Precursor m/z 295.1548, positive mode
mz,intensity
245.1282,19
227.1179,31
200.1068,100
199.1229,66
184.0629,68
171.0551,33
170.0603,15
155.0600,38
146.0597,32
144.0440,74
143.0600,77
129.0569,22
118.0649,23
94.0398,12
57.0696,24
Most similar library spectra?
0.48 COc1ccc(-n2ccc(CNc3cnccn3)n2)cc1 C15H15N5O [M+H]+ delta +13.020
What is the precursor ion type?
[M+H-H2O]+
Candidate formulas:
C17H20N4O2 (-1.7 ppm), C10H17FN10O (+3.2 ppm), C14H26F2O3S (+3.3 ppm); 17 CHNOPSFCl formulas within 5 ppm
What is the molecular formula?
C17H20N4O2
Give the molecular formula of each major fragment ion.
200.1068 C13H14NO+, 199.1229 C13H15N2+, 184.0629 C11H8N2O+, 144.0440 C9H6NO+, 143.0600 C9H7N2+
In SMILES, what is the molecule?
c1cn(CC(C)C)c2cccc(OCC(=O)Nc3ccn[nH]3)c12
Which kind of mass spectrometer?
Orbitrap ID-X
Which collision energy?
NCE 60%
